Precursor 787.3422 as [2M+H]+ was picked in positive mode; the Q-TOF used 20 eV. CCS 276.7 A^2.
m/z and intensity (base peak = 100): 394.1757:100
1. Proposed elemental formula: C22H23N3O4
2. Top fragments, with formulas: 394.1757 C22H24N3O4+
